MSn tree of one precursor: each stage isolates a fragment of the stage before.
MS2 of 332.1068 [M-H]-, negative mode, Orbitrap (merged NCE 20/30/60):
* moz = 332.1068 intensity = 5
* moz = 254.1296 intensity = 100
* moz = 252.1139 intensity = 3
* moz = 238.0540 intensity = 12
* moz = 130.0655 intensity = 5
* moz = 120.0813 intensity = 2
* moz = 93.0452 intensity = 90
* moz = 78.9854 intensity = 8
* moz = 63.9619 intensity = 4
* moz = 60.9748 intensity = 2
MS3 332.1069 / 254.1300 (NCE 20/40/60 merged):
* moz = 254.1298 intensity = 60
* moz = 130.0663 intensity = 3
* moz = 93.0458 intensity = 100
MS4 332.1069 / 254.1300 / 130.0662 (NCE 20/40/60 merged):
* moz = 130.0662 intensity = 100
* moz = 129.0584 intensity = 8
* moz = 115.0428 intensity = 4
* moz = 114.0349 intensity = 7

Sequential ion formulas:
C16H18N3O3S-, minus CH2O2S gives C15H16N3O-, minus C6H8N2O gives C9H8N-
Give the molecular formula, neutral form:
C16H19N3O3S
Chemical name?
2-[2,5-dimethyl(methylsulfonyl)anilino]-N-(3-pyridinyl)acetamide
Connectivity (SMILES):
Cc1ccc(C)c(N(CC(=O)Nc2cccnc2)S(C)(=O)=O)c1
